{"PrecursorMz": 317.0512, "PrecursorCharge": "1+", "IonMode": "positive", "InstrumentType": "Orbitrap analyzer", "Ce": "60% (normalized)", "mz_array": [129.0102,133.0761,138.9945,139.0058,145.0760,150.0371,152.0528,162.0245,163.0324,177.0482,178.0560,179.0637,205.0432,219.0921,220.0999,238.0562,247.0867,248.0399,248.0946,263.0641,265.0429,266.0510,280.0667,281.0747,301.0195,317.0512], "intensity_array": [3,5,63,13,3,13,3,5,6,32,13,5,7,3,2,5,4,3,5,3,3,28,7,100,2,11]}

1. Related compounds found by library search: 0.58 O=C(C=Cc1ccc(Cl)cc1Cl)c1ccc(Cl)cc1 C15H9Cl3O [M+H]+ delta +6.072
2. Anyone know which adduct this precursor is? [M+H]+
3. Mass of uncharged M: 316.0437
4. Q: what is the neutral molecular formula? C16H13ClN2OS
5. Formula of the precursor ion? C16H14ClN2OS+
6. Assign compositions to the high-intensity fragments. 281.0747 C16H13N2OS+, 280.0667 C16H12N2OS+, 266.0510 C15H10N2OS+, 205.0432 C10H9N2OS+, 178.0560 C9H10N2S+, 177.0482 C9H9N2S+, 163.0324 C8H7N2S+, 138.9945 C7H4ClO+
7. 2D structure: Cc1cc(C)c2c(N)c(C(=O)c3cccc(Cl)c3)sc2n1
